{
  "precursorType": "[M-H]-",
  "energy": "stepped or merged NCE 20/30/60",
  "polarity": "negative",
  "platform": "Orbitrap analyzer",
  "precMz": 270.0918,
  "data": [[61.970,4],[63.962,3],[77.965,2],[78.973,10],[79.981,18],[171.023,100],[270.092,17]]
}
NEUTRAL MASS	271.0991
CANDIDATE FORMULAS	C11H17N3O3S (+0.1 ppm), C9H11F2N7O (-0.9 ppm), C12H10FN7 (+3.3 ppm), C8H15F2N3O5 (+4.1 ppm), C8H18FN3O4S (-4.2 ppm); 13 CHNOPSFCl formulas within 5 ppm
FORMULA	C11H17N3O3S
FRAGMENTS	171.023 C6H7N2O2S-, 79.981 H2NO2S-, 78.973 HNO2S-, 63.962 O2S-, 61.970 NOS-
SMILES	CCCCNC(=O)NS(=O)(=O)c1ccc(N)cc1
NAME	Carbutamide
